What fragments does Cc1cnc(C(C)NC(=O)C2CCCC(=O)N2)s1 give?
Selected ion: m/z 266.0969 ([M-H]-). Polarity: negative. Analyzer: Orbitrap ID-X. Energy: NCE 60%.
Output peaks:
High (>30%):
64.0187 [C4H2N-] 98.0064 [C4H4NS-]
Mid (5-30%):
41.9981 [CNO-]
